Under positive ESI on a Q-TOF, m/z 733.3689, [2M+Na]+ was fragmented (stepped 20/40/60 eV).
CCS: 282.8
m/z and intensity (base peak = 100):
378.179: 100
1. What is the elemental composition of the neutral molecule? C20H25N3O3
2. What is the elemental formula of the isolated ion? C40H50N6NaO6+
3. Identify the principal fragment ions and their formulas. 378.179 C20H25N3NaO3+
